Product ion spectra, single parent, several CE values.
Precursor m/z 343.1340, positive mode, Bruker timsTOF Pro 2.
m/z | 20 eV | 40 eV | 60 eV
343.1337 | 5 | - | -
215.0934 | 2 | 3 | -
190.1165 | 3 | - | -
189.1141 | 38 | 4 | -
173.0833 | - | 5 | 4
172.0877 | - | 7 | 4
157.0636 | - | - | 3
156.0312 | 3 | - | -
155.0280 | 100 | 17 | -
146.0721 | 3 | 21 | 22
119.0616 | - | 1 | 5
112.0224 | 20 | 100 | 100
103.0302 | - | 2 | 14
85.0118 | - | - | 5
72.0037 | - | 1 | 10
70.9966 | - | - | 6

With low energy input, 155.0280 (C6H7N2OS+) is the prominent product ion; with high energy input, 112.0224 (C5H6NS+) is.
Question: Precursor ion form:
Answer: [M+H]+
Question: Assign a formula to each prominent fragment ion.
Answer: 189.1141 C10H13N4+, 155.0280 C6H7N2OS+, 146.0721 C8H8N3+, 112.0224 C5H6NS+, 103.0302 C6H3N2+
Question: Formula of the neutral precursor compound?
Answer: C16H18N6OS
Question: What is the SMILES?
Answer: Cc1csc(CNC(=O)N2CCN(c3cc(C#N)ccn3)CC2)n1
Question: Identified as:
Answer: 4-(4-cyanopyridin-2-yl)-N-[(4-methyl-1,3-thiazol-2-yl)methyl]piperazine-1-carboxamide
